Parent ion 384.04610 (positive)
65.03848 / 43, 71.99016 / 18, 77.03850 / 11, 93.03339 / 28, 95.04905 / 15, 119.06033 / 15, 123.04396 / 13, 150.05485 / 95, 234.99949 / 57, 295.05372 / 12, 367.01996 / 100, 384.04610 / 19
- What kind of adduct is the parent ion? [M+H]+
- Neutral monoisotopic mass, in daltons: 383.0398
- Candidate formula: C18H13N3O3S2
- What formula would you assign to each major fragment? 367.01996 C18H11N2O3S2+; 234.99949 C10H7N2OS2+; 150.05485 C8H8NO2+; 93.03339 C6H5O+; 65.03848 C5H5+
- Which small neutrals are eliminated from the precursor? H3N (ammonia) to 367.01996
- Fingerprint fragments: 77.03850 = phenyl
- Suggested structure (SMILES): c1(=S)sc2c(n1-c1ccccc1)NC(c1ccc3c(c1)OCO3)NC2=O
- Name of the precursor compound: 5-(1,3-benzodioxol-5-yl)-3-phenyl-2-thioxo-2,3,5,6-tetrahydro[1,3]thiazolo[4,5-d]pyrimidin-7(4H)-one
- Instrument: Orbitrap ID-X, MSn scans merged into one pseudo-MS2
- CE: NCE 20/30/40/60 merged
